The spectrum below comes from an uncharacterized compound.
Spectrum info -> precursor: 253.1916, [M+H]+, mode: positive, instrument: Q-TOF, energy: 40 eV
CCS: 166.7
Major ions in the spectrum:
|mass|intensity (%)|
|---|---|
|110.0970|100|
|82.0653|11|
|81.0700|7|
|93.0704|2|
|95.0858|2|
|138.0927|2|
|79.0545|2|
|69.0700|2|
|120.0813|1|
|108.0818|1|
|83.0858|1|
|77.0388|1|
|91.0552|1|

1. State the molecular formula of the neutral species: C14H24N2O2
2. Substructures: amide; alcohol; secondary amine; pyrrolidine
3. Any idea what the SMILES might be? O=C(NC1CC(CCO)C1)C12CCCC1NCC2
